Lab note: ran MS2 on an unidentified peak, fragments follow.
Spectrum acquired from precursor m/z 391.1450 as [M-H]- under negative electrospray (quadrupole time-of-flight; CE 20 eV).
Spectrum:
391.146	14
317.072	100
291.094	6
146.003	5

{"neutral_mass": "392.1518", "precursor_ion": "C18H23N4O4S-", "formula": "C18H24N4O4S", "rdbe": "9", "smiles": "CC(C)(C)OC(=O)NCc1ccc2c(c1)CCC2NS(=O)(=O)c1cn[nH]c1", "name": "tert-butyl N-{[1-(1H-pyrazole-4-sulfonamido)-2,3-dihydro-1H-inden-5-yl]methyl}carbamate"}
